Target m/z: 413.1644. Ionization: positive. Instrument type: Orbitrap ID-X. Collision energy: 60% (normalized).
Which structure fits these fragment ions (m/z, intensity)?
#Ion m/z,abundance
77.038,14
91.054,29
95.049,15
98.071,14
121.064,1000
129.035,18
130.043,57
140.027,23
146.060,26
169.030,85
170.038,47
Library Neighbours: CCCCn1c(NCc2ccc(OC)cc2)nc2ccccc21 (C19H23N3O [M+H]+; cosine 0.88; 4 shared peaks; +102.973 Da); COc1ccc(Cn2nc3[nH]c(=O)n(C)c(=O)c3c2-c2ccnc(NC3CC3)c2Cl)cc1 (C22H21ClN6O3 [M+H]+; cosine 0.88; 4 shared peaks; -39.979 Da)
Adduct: [M+H]+
Candidate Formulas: C21H24N4O3S (+0.5 ppm), C18H22F6N2O2 (-3.5 ppm), C11H25FN10O2S2 (-3.9 ppm); 78 CHNOPSFCl formulas within 5 ppm
Formula: C21H24N4O3S
Diagnostic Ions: 121.064 = methoxybenzyl, 91.054 = benzyl/tropylium
Smiles: COc1ccc(CNC(=O)CSc2nnc(COc3ccccc3C)n2C)cc1
Name: N-(4-methoxybenzyl)-2-({4-methyl-5-[(2-methylphenoxy)methyl]-4H-1,2,4-triazol-3-yl}sulfanyl)acetamide
